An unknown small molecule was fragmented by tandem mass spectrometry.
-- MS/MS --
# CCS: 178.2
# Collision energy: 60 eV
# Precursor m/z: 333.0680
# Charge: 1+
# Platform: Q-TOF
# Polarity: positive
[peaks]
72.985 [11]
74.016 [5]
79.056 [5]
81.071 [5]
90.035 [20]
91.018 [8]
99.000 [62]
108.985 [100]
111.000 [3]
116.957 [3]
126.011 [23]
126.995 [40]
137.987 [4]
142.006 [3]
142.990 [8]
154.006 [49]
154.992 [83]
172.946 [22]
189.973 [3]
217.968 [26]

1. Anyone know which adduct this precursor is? [M+H]+
2. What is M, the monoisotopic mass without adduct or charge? 332.0598
3. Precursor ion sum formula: C13H18ClN2O4S+
4. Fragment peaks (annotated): 217.968 C7H5ClNO3S+, 154.006 C7H5ClNO+, 108.985 C6H2Cl+
5. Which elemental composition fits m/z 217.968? C7H5ClNO3S+
6. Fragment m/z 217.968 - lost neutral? C6H13NO
7. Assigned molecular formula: C13H17ClN2O4S
8. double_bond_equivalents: 6
9. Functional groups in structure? amide; sulfonamide; benzene ring; aryl chloride
10. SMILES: NS(=O)(=O)c1ccc(C(=O)NCC2CCCOC2)cc1Cl
11. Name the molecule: 3-chloro-N-[(oxan-3-yl)methyl]-4-sulfamoylbenzamide
